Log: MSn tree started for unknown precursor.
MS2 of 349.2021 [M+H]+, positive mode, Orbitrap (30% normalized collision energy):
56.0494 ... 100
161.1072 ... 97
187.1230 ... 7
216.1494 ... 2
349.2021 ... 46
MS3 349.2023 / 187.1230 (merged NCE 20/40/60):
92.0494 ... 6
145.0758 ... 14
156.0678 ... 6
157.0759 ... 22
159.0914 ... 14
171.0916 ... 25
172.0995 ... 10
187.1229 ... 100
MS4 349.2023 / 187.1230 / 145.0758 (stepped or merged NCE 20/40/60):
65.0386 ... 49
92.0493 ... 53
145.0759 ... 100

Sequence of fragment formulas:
C21H25N4O+, minus C9H10N2O gives C12H15N2+, minus C3H6 gives C9H9N2+
So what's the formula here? C21H24N4O
Structure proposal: c1ccc2nc(C(C)C)n(C3CN(C(=O)Nc4ccc(C)cc4)C3)c2c1
